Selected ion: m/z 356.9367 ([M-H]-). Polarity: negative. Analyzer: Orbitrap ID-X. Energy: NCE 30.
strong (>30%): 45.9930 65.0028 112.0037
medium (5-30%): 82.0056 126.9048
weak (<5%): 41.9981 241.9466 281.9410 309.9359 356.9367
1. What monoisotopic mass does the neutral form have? 357.9451
2. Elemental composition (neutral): C11H7IN2O4
3. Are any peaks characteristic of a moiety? 126.9048 = iodide; 41.9981 = cyanate
4. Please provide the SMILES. O=C(Nc1ccc(I)cc1)c1ccc([N+](=O)[O-])o1
